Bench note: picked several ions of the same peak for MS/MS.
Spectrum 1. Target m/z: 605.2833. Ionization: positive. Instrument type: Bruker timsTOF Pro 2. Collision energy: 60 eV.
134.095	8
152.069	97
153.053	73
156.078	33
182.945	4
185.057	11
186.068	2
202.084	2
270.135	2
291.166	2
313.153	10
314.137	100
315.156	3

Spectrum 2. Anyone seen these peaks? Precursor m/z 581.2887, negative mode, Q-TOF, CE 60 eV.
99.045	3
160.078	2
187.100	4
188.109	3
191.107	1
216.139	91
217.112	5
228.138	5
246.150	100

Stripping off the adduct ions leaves 291.1470 from 605.2833 as [2M+Na]+, 291.1480 from 581.2887 as [2M-H]-.
Write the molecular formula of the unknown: C16H21NO4. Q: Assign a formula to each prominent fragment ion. from the [2M+Na]+ precursor, 314.137 C16H21NNaO4+; 185.057 C10H10NaO2+; 156.078 C9H11NNa+; 152.069 C6H11NNaO2+; 134.095 C9H12N+. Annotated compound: 2-[(oxan-3-yl)formamido]-2-phenylbutanoic acid. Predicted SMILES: CCC(NC(=O)C1CCCOC1)(C(=O)O)c1ccccc1.
